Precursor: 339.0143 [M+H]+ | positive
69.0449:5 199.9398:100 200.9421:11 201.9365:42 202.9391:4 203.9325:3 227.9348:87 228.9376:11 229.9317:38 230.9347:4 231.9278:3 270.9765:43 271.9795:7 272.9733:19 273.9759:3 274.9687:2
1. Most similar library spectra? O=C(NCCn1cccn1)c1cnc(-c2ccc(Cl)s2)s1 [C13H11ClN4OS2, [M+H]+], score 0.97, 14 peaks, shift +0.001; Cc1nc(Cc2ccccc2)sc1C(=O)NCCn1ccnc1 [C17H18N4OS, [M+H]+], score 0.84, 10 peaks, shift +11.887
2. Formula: C13H11ClN4OS2
3. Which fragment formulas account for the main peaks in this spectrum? 270.9765 C10H8ClN2OS2+, 227.9348 C8H3ClNOS2+, 199.9398 C7H3ClNS2+, 69.0449 C3H5N2+
4. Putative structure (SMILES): O=C(NCCn1ccnc1)c1cnc(-c2ccc(Cl)s2)s1
5. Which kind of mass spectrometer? Bruker timsTOF Pro 2
6. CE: 40 eV
7. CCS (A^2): 182.1
